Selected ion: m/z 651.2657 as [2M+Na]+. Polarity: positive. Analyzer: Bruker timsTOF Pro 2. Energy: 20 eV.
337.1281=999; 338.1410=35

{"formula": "C16H18N4O3", "fragments": "337.1281 C16H18N4NaO3+"}
